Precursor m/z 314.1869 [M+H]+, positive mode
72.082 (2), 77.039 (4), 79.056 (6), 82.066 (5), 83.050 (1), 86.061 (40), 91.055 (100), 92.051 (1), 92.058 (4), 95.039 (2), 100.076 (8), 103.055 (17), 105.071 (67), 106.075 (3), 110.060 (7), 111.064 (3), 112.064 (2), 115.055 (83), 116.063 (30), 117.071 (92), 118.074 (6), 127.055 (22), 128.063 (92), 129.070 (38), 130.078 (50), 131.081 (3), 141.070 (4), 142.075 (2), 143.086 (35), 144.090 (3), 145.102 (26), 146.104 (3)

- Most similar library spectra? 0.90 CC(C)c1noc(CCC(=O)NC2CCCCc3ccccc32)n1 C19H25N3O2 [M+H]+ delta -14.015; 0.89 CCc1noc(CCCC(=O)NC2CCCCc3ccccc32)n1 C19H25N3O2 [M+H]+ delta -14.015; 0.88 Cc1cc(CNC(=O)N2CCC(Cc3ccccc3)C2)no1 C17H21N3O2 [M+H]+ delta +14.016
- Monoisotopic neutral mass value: 313.1790
- From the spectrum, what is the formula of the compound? C18H23N3O2
- Top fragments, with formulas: 143.086 C11H11+, 130.078 C10H10+, 128.063 C10H8+, 117.071 C9H9+, 115.055 C9H7+, 105.071 C8H9+, 91.055 C7H7+, 86.061 C4H8NO+
- What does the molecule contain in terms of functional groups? urea, benzene ring
- Canonical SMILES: CCc1onc(C)c1NC(=O)NCC1(C)Cc2ccccc2C1
- Instrument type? Bruker timsTOF Pro 2
- Energy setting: 60 eV
- CCS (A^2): 174.0
